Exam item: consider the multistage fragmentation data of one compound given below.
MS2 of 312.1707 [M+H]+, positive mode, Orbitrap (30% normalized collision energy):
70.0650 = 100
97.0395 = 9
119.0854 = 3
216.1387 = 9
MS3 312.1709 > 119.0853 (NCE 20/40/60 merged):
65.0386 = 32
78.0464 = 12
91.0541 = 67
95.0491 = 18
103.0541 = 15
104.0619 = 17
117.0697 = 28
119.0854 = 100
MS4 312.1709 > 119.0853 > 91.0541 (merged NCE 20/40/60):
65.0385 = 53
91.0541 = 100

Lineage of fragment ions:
C18H22N3O2+ -(C9H11N3O2)-> C9H11+ -(C2H4)-> C7H7+
Molecular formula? C18H21N3O2. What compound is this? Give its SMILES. Cc1cccc(CCC(=O)N2CCC(Oc3ncccn3)C2)c1.
